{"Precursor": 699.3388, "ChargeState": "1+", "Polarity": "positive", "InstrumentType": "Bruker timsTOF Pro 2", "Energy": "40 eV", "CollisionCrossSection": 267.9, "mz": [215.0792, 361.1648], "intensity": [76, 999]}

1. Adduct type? [2M+Na]+
2. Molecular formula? C19H22N4O2
3. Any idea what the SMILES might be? Cc1nc(C(C)(C)C)[nH]c(=O)c1C(=O)NC(C)c1cccc(C#N)c1
